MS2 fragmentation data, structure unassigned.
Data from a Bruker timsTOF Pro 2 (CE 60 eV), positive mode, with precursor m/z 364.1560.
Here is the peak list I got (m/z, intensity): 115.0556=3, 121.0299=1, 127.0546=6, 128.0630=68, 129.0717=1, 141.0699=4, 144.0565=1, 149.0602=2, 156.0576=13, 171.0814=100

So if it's [M+H]+, the molecule itself is 364.1560 - 1.0073 = 363.1487 Da.
Taking C22H21NO4 from the 75 candidates at 10 ppm (+4.6 ppm error, RDBE 13).
My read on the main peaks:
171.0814 C12H11O+, loss of C10H11NO3
156.0576 C11H8O+, loss of C11H14NO3
141.0699 C11H9+, loss of C11H13NO4
128.0630 C10H8+, loss of C12H14NO4
127.0546 C10H7+, loss of C12H15NO4
115.0556 C9H7+, loss of C13H15NO4
With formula C22H21NO4, the structure that explains the spectrum is COc1ccc2cc(CNC(=O)C3Oc4ccccc4OC3C)ccc2c1.
